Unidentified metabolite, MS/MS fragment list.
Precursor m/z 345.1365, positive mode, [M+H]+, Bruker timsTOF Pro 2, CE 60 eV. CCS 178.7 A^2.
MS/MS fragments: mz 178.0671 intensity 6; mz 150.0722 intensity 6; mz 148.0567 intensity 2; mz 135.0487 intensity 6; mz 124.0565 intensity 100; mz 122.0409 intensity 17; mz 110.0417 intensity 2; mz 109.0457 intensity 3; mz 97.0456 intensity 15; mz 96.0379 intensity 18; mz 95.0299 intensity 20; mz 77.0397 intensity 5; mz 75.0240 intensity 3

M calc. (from [M+H]+): 345.1365 - 1.0073 = 344.1292 Da
Note: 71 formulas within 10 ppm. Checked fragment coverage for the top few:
C14H18F2N4O4 -1.1 ppm, 100%
C17H17FN4O3 +2.2 ppm, 100%
C15H19F3N4S +2.8 ppm, 100%
C11H19F3N4O5 -4.4 ppm, 100%
C15H14F2N8 -5.0 ppm, 100%
C15H14F2N8 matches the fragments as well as C17H17FN4O3; still, the formula is C17H17FN4O3 (+2.2 ppm, RDBE 11).
MS2 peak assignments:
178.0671 C10H9FNO+, loss of C7H9N3O2
124.0565 C7H7FN+, loss of C10H11N3O3
122.0409 C7H5FN+, loss of C10H13N3O3
97.0456 C6H6F+, loss of C11H12N4O3
95.0299 C6H4F+, loss of C11H14N4O3
Putative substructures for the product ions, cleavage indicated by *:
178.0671 *C1CC(=O)N(c2ccc(F)cc2)C1
124.0565 *CN(*)c1ccc(F)cc1
122.0409 *CN(*)c1ccc(F)cc1
97.0456 *c1ccc(F)cc1
Record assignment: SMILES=O=C(NCc1nc(C2CC2)no1)C1CC(=O)N(c2ccc(F)cc2)C1; formula=C17H17FN4O3
